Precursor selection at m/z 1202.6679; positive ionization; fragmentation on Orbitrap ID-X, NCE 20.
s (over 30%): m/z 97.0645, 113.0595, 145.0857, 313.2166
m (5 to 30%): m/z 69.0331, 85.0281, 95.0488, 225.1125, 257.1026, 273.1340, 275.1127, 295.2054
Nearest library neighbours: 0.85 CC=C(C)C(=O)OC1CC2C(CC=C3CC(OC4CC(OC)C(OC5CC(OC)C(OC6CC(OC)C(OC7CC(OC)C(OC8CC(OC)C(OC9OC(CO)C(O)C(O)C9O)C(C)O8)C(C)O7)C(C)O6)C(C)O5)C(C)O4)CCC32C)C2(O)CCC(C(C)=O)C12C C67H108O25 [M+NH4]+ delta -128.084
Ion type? [M+NH4]+
Give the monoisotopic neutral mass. 1184.6342
Candidate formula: C60H96O23
To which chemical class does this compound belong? Steroids and steroid derivatives / Steroidal glycosides
Identify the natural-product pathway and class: Terpenoids / Steroids / Pregnane steroids
What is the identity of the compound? Hoodigoside G
Please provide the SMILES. CC=C(C)C(=O)OC1CC2C(CC=C3CC(OC4CC(OC)C(OC5CC(OC)C(OC6OC(C)C(OC7CC(OC)C(OC8OC(CO)C(O)C(O)C8O)C(C)O7)C(OC)C6O)C(C)O5)C(C)O4)CCC32C)C2(O)CCC(C(C)=O)C12C
Which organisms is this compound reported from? Hoodia gordonii
